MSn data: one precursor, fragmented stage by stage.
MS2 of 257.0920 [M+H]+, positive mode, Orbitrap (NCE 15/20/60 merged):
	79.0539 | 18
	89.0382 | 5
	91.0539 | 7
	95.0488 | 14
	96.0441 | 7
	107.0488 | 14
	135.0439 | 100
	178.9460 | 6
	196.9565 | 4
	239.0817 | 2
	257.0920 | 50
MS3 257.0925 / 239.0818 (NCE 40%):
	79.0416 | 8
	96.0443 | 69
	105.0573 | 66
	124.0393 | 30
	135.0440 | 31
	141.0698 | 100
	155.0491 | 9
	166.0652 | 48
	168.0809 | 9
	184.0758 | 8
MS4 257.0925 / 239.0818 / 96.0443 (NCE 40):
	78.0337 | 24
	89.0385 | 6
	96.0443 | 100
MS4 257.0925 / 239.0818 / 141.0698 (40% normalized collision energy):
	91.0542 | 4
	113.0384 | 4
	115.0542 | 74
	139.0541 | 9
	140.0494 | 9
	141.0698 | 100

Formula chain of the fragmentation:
C14H13N2O3+, minus H2O gives C14H11N2O2+
FORMULA: C14H12N2O3
SMILES: c1(CNC(=O)c2ccccn2)cccc(C(=O)O)c1
